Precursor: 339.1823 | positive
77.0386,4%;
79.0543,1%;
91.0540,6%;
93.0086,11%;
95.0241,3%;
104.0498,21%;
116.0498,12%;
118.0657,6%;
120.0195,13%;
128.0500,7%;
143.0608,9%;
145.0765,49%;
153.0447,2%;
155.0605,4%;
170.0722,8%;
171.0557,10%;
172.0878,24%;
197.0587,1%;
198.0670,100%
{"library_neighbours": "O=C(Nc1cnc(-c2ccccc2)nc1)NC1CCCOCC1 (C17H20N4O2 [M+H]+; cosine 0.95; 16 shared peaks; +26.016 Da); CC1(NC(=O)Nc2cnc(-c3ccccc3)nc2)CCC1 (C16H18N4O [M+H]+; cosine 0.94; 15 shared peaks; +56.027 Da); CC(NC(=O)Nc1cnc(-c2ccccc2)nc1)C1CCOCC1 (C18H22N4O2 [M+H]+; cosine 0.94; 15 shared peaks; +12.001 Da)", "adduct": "[M+H]+", "candidate_formulas": "C12H22N10S (+0.2 ppm), C19H22N4O2 (+2.2 ppm), C11H23F5N4O2 (+2.7 ppm), C15H27FO7 (+2.8 ppm), C16H26ClF3N2 (+4.0 ppm); 38 CHNOPSFCl formulas within 10 ppm", "formula": "C19H22N4O2", "fragments": "198.0670 C11H8N3O+, 172.0878 C10H10N3+, 170.0722 C10H8N3+, 120.0195 C5H2N3O+, 118.0657 C8H8N+, 104.0498 C7H6N+, 91.0540 C7H7+, 77.0386 C6H5+", "rdbe": "11", "smiles": "O=C(Nc1cnc(-c2ccccc2)nc1)NC1CCOC(C2CC2)C1", "instrument": "Bruker timsTOF Pro 2", "collision_energy": "60 eV", "ccs": "195.4"}
